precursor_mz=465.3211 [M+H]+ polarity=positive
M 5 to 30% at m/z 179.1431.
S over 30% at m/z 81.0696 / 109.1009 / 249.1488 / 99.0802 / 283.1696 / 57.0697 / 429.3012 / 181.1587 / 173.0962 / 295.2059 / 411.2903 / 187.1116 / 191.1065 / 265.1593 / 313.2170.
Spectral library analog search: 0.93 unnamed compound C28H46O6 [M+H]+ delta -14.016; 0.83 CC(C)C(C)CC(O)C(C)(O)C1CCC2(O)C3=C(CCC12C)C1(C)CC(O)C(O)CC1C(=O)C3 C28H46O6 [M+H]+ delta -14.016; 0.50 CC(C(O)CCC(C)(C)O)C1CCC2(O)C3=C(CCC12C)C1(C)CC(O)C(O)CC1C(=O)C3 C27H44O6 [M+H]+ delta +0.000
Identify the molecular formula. C27H44O6
Characteristic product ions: 57.0697 = butyl cation
From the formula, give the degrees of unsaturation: 6
Annotated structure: CC(C)CCC(O)C(C)(O)C1CCC2(O)C3=CC(=O)C4CC(O)C(O)CC4(C)C3CCC12C
Identify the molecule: Ponasterone A
MS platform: Orbitrap ID-X
Collision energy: 30% (normalized)
